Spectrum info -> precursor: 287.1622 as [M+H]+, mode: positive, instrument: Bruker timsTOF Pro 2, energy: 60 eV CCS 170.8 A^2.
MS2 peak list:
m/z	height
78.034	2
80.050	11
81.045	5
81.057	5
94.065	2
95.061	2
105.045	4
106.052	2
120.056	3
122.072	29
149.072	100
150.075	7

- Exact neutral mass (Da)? 286.1542
- Identify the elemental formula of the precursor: C14H19N6O+
- Formula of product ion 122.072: C6H8N3+
- Elemental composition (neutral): C14H18N6O
- What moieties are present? amide; pyrazole
- Any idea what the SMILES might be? Cn1nc(C(=O)NC2CCCn3ncnc32)cc1C1CC1
